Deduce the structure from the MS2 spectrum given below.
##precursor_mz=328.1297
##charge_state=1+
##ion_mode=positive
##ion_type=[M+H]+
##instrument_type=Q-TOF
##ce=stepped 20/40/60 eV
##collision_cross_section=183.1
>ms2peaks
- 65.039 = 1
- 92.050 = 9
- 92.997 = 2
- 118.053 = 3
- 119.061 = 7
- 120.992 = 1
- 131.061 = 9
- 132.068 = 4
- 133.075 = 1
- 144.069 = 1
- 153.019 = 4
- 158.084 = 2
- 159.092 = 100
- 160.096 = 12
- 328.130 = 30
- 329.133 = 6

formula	C17H17N3O4
rdbe	11
smiles	CCC(NC(=O)c1cc(C(=O)OC)co1)c1nc2ccccc2[nH]1
